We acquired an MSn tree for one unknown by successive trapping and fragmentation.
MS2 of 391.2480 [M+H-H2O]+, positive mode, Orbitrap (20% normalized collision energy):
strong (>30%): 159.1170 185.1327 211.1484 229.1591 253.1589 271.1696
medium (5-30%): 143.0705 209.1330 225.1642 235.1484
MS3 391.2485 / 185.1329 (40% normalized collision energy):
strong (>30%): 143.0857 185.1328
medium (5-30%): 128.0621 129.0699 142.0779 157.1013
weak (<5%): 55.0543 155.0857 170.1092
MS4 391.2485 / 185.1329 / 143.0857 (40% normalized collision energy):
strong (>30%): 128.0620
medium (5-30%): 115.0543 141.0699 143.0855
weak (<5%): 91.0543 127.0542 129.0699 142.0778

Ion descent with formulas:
C23H35O5+, minus C9H18O5 gives C14H17+, minus C3H6 gives C11H11+
Determine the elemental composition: C23H36O6
How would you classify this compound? Medium-chain hydroxy acids and derivatives
Can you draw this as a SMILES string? C12C(=CCCC1OC(=O)C(C)CC)C=CC(C)C2CCC(O)CC(O)CC(=O)O
Compound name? Mevinic acid
